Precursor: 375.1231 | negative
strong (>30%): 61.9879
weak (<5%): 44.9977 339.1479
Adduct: [M+Cl]-
Neutral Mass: 340.1535
Formula: C18H20N4O3
Precursor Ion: C18H20ClN4O3-
Fragments: 339.1479 C18H19N4O3-
Groups: amide, benzene ring, pyrimidine
Smiles: Cc1ccc(CCNC(=O)Cn2c(C)nc3onc(C)c3c2=O)cc1
Name: 2-{3,6-DIMETHYL-4-OXO-4H,5H-[1,2]OXAZOLO[5,4-D]PYRIMIDIN-5-YL}-N-[2-(4-METHYLPHENYL)ETHYL]ACETAMIDE
Instrument: Orbitrap ID-X
Collision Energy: merged NCE 15/20/60
